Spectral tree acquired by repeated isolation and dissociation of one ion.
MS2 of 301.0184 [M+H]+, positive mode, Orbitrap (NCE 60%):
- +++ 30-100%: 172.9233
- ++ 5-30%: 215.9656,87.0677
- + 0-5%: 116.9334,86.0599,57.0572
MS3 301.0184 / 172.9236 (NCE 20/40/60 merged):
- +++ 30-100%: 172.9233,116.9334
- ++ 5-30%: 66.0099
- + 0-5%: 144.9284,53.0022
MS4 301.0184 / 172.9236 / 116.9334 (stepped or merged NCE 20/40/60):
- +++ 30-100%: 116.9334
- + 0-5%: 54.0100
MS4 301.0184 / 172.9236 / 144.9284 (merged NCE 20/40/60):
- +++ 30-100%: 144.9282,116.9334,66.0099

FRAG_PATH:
C11H14BrN2O3+, minus C6H12N2O gives C5H2BrO2+, minus C2O2 gives C3H2Br+
C11H14BrN2O3+, minus C6H12N2O gives C5H2BrO2+, minus CO gives C4H2BrO+
State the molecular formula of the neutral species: C11H13BrN2O3
Proposed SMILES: CCC1C(=O)NCCN1C(=O)c1ccc(Br)o1
